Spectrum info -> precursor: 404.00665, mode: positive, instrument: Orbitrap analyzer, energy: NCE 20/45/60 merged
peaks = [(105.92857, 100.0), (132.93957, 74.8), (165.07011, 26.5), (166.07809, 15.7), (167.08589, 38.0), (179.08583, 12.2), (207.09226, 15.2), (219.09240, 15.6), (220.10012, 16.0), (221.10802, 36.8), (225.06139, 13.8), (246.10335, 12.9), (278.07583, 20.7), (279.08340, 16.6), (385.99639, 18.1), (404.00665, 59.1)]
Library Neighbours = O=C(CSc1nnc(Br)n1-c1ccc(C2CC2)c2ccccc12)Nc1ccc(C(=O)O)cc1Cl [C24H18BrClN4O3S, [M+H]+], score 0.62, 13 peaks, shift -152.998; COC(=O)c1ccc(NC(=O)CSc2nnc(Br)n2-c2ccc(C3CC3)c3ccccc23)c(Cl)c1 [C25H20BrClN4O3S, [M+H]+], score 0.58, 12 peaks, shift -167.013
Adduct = [M+H]+
Formula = C17H14BrN3O2S
Fragments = 278.07583 C16H12N3S+, 167.08589 C13H11+, 165.07011 C13H9+
Rdbe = 12
Smiles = O=C(O)CSc1nnc(Br)n1-c1ccc(C2CC2)c2ccccc12
Name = Lesinurad
